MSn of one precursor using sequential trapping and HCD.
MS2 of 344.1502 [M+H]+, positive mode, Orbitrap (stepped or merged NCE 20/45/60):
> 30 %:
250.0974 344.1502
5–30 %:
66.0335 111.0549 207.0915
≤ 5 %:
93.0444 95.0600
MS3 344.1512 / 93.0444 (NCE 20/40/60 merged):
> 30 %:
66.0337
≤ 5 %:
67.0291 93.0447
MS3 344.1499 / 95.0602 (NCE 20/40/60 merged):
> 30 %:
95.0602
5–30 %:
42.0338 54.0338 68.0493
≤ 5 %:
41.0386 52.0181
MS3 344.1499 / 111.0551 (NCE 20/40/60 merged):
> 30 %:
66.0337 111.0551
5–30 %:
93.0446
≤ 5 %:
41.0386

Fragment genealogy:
C20H18N5O+, minus C15H13N3O gives C5H5N2+
C20H18N5O+, minus C15H11N3O gives C5H7N2+
Q: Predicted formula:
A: C20H17N5O
Q: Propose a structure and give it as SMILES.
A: Cc1cncc(C(=O)Nc2cccc(-c3cn4cccc(C)c4n3)c2)n1
